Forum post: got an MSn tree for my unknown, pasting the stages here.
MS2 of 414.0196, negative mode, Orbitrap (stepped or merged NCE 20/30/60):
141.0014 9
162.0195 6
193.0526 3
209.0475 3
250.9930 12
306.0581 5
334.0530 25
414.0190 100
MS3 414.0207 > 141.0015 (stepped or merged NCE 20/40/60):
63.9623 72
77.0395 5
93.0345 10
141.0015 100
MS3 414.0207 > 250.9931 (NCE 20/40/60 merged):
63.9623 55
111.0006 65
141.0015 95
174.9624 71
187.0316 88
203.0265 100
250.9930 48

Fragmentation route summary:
C20H13ClNO5S- -(C14H8ClNO3)-> C6H5O2S-
C20H13ClNO5S- -(C8H5NO3)-> C12H8ClO2S-
ADDUCT: [M-H]-
FORMULA: C20H14ClNO5S
CLASS: Anilides
SMILES: O=C(Nc1ccccc1C(=O)O)c1cc(S(=O)(=O)c2ccccc2)ccc1Cl
